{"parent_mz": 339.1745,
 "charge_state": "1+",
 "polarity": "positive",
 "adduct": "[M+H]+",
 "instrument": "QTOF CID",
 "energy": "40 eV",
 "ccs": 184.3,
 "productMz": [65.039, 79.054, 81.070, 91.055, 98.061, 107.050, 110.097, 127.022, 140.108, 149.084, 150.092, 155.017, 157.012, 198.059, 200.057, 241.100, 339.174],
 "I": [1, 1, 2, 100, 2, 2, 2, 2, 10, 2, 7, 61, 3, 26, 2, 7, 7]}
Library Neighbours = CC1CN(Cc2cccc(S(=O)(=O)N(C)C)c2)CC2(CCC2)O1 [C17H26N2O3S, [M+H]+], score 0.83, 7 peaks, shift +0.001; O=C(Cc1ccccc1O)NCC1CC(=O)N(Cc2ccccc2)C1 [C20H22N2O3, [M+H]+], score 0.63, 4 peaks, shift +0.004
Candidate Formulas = C17H26N2O3S (+2.4 ppm), C15H31O4PS (-2.5 ppm), C15H28F2N2S2 (+3.0 ppm); 43 CHNOPSFCl formulas within 10 ppm
Formula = C17H26N2O3S
Fragments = 241.100 C11H17N2O2S+; 198.059 C9H12NO2S+; 155.017 C7H7O2S+; 150.092 C9H12NO+; 140.108 C8H14NO+; 91.055 C7H7+
Diagnostic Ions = 91.055 = benzyl/tropylium
Rdbe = 6
Smiles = C(c1cccc(S(=O)(=O)N(C)C)c1)N1CCOC2CCCCC21
